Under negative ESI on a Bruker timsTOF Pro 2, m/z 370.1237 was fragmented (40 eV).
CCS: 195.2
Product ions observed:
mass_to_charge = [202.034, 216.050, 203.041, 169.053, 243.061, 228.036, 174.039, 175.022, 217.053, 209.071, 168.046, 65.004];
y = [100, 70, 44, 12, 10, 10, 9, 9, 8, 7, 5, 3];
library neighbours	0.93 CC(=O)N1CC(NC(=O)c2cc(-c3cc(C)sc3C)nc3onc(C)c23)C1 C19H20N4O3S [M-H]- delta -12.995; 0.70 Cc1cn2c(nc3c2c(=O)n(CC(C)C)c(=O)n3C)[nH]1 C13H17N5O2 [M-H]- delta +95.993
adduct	[M-H]-
candidate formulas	C19H21N3O3S (+1.7 ppm), C11H17F4N7O3 (-5.2 ppm), C19H24ClF2NS (+6.4 ppm), C14H19ClFN7O2 (+10.0 ppm); 95 CHNOPSFCl formulas within 10 ppm
formula	C19H21N3O3S
fragments	243.061 C13H11N2OS-; 228.036 C12H8N2OS-
smiles	Cc1cc(-c2cc(C(=O)NCC3CCCO3)c3c(C)noc3n2)c(C)s1
